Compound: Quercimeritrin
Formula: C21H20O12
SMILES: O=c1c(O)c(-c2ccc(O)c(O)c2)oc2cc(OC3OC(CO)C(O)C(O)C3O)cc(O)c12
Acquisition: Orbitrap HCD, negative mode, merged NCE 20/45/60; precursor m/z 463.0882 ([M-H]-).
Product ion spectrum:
abundant (above 30% of base peak) | 151.0029 [C7H3O4-], 301.0344 [C15H9O7-]
less abundant (5-30%) | 107.0132 [C6H3O2-], 121.0288, 175.0028 [C9H3O4-], 300.0265 [C15H8O7-], 463.0875 [C21H19O12-]
low abundance (below 5%) | 65.0027 [C4HO-], 169.0135, 178.9977, 273.0398 [C14H9O6-]
